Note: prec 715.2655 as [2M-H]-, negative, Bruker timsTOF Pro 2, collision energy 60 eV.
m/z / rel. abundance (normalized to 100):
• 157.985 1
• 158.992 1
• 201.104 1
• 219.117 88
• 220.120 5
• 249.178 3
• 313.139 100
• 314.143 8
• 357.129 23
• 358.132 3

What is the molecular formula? C16H23FN2O4S
Structural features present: carboxylic acid; tertiary amine; sulfonamide; benzene ring; piperidine; aryl fluoride
Annotated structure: CC1(C)CCCN(CCNS(=O)(=O)c2cc(F)cc(C(=O)O)c2)C1
